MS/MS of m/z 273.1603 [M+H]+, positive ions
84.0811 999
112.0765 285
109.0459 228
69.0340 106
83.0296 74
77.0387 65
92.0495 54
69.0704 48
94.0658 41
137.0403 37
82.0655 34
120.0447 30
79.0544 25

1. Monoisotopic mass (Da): 272.1525
2. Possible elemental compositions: C7H22FN6O2P (+1.6 ppm), C16H20N2O2 (+2.0 ppm), C10H22F2N2O4 (-6.4 ppm); 13 CHNOPSFCl formulas within 10 ppm
3. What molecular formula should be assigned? C16H20N2O2
4. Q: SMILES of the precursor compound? O=C(Nc1ccccc1)C1CCN(C(=O)C2CC2)CC1
5. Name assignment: 1-cyclopropanecarbonyl-N-phenylpiperidine-4-carboxamide
6. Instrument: Bruker timsTOF Pro 2
7. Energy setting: 60 eV
8. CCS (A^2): 164.9
